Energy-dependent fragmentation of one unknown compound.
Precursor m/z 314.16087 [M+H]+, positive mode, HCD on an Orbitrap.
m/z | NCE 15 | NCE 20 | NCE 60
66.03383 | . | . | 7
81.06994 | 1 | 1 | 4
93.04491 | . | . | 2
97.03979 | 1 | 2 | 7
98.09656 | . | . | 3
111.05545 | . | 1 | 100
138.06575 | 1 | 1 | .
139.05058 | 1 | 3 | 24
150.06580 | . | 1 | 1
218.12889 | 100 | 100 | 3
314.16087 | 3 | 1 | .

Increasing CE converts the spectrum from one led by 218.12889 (C12H16N3O+) to one led by 111.05545 (C5H7N2O+).
FRAGMENTS	218.12889 C12H16N3O+, 111.05545 C5H7N2O+
FORMULA	C16H19N5O2
SMILES	N1(C(=O)c2cnc(C)cn2)CCC(COc2ncccn2)CC1
